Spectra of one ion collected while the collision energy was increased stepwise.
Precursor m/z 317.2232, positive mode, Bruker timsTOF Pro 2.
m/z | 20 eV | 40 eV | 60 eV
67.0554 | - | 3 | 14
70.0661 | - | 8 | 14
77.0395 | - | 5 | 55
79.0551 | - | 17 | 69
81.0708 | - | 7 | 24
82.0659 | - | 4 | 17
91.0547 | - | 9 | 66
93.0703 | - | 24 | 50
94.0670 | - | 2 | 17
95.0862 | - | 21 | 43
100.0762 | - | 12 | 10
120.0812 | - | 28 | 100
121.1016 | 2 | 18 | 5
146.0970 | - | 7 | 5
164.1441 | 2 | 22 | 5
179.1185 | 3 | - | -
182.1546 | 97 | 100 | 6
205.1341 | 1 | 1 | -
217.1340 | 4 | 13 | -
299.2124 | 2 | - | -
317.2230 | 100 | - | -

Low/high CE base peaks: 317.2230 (C19H29N2O2+) / 120.0812 (C8H10N+).
- Ion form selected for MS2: [M+H]+
- Can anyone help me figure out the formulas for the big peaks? 217.1340 C13H17N2O+; 182.1546 C11H20NO+; 164.1441 C11H18N+; 121.1016 C9H13+; 120.0812 C8H10N+; 100.0762 C5H10NO+; 95.0862 C7H11+; 94.0670 C6H8N+
- What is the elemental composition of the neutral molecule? C19H28N2O2
- Structure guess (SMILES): c1cc(C)ccc1NC(=O)CN(C)CC1CCC2(CCCC2)O1
